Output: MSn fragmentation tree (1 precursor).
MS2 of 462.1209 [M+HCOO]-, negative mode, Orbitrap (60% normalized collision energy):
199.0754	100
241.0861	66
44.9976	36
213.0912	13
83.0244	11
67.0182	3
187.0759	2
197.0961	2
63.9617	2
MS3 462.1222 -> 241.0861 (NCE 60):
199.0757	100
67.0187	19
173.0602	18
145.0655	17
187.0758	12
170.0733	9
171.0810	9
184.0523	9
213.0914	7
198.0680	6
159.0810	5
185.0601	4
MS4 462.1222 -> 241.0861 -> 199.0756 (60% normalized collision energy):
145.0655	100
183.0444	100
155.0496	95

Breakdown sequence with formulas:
C22H24NO8S- -(C7H11NO5S)-> C15H13O3- -(C2H2O)-> C13H11O2-
Formula: C21H23NO6S
Smiles: Cc1coc2c1c(C)cc1oc(=O)c(CC(=O)NC3(C)CCS(=O)(=O)C3)c(C)c12
Name: N-(3-methyl-1,1-dioxidotetrahydro-3-thienyl)-2-(3,4,9-trimethyl-7-oxo-7H-furo[2,3-f]chromen-8-yl)acetamide
